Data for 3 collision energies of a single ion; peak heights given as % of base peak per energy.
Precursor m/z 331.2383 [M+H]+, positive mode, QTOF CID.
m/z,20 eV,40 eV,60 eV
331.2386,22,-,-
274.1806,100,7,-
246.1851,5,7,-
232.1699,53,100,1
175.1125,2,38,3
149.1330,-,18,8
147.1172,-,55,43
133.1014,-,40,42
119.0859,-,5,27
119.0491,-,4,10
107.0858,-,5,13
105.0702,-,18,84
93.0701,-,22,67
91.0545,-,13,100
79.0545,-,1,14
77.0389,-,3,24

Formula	C20H30N2O2
Smiles	O=C(CC12CC3CC(C1)CC(CC(=O)NC1CC1)(C3)C2)NC1CC1
Name	N-cyclopropyl-2-{3-[(cyclopropylcarbamoyl)methyl]adamantan-1-yl}acetamide
